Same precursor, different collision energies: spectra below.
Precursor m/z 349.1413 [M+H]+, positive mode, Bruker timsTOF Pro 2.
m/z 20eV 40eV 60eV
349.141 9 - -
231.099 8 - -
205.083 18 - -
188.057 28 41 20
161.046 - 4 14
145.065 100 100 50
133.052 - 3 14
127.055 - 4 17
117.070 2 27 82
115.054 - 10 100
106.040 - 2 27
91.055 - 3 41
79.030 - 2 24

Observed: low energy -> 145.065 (C10H9O+) base peak; high energy -> 115.054 (C9H7+) base peak.
Which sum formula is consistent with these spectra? C18H16N6O2
Resolved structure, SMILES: n1(-c2ncccn2)cc(NC(=O)NC(C)c2cc3ccccc3o2)cn1
